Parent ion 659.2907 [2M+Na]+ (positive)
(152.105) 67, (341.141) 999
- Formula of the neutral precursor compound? C13H20F2N4O3
- MS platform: Bruker timsTOF Pro 2
- Which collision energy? 60 eV
- CCS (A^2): 257.1
